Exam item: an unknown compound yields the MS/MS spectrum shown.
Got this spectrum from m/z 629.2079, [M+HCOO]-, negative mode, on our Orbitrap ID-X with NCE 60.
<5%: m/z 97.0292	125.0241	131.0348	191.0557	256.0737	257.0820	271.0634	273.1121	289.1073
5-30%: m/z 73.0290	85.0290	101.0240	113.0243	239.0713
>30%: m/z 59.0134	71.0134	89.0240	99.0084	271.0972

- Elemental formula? C27H36O14
- Structure, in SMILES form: c1c2c(c(OC)c3c(=O)cc(C)oc13)CC(C(C)(C)OC1OC(COC3OCC(O)(CO)C3O)C(O)C(O)C1O)O2
